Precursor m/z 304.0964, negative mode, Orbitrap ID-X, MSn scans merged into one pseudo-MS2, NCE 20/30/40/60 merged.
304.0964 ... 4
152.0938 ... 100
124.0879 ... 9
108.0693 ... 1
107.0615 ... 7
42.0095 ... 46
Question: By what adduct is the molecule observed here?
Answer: [M-H]-
Question: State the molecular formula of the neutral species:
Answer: C14H16ClN5O
Question: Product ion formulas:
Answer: 152.0938 C6H10N5-, 124.0879 C6H10N3-
Question: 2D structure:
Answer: O=C(Cc1cccc(Cl)c1)N1CCCC(c2nn[nH]n2)C1
